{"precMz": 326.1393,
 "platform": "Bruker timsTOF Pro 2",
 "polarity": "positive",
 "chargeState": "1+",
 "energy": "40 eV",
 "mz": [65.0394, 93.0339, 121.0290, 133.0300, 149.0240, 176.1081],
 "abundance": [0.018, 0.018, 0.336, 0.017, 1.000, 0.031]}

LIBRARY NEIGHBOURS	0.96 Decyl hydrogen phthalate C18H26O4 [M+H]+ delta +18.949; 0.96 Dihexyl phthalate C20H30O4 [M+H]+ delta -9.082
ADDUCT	[M+H]+
FORMULA	C19H19NO4
PRECURSOR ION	C19H20NO4+
FRAGMENTS	176.1081 C11H14NO+; 149.0240 C8H5O3+; 121.0290 C7H5O2+
GROUPS	carboxylic acid, amide, methoxy, benzene ring
SMILES	COc1cccc2c1CCN(C(=O)c1cccc(C(=O)O)c1)CC2
NAME	3-(6-methoxy-2,3,4,5-tetrahydro-1H-3-benzazepine-3-carbonyl)benzoic acid
